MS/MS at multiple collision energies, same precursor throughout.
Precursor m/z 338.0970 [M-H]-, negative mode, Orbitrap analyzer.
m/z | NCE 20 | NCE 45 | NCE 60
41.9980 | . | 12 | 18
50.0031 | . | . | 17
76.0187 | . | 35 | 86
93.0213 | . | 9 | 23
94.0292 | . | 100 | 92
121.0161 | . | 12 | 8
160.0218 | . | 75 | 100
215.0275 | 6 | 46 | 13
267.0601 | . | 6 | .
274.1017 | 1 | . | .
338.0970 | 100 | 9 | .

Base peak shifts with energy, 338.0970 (C18H16N3O2S-) first, then 160.0218 (C9H6NS-) at the top of the ramp.
Formula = C18H17N3O2S
Smiles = CCOc1ccc(C(=O)NCc2cncc(-c3cccs3)c2)cn1
